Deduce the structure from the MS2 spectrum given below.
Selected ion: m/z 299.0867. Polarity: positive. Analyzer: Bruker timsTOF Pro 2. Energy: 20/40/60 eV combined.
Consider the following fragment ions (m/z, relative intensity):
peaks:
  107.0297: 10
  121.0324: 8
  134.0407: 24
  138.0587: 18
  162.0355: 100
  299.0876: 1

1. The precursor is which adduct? [M+H]+
2. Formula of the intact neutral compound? C13H15FN2O3S
3. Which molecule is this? 5-fluoro-N-(3-methanesulfonylpropyl)-1H-indole-3-carboxamide
4. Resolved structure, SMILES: c1c(F)ccc2[nH]cc(C(=O)NCCCS(C)(=O)=O)c12
